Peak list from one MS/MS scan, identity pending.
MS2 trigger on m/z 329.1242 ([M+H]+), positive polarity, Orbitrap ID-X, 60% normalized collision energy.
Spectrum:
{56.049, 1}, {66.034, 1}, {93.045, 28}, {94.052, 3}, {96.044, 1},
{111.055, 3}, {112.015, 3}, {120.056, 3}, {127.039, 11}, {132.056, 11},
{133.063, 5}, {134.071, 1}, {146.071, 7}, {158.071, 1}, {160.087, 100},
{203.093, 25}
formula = C16H16N4O4
smiles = COc1coc(C(=O)NCCCc2nnc3ccccn23)cc1=O
